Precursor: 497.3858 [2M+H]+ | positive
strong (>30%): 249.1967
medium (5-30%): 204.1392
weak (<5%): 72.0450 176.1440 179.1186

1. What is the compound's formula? C15H24N2O
2. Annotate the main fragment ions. 249.1967 C15H25N2O+, 204.1392 C13H18NO+
3. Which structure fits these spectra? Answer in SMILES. Cc1c(NCC(C)(C)C)cccc1C(=O)N(C)C
4. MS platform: Bruker timsTOF Pro 2
5. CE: 40 eV
6. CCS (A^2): 230.9
